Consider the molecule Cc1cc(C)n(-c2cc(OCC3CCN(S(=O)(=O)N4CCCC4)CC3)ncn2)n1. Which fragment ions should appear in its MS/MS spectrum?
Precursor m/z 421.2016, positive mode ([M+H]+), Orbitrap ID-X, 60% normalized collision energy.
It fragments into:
(68.049 0.05) (C4H6N+); (70.065 0.15) (C4H8N+); (97.088 0.02) (C6H11N+); (98.096 0.06) (C6H12N+); (105.069 0.03); (121.039 0.06) (C6H5N2O+); (134.027 1.00) (C4H8NO2S+); (163.053 0.02) (C5H11N2O2S+); (231.116 0.86) (C10H19N2O2S+)
